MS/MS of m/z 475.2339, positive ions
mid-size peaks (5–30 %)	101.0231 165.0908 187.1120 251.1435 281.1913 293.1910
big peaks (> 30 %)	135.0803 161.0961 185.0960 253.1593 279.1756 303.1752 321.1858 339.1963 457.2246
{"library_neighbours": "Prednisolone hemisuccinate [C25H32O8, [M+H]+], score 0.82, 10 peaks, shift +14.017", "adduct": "[M+H]+", "formula": "C26H34O8", "class": "Steroids and steroid derivatives / Pregnane steroids", "smiles": "CC1CC2C(C(O)CC3(C)C2CCC3(O)C(=O)COC(=O)CCC(=O)O)C2(C)C=CC(=O)C=C12", "name": "Methylprednisolone hemisuccinate", "instrument": "Orbitrap ID-X", "collision_energy": "15% (normalized)"}
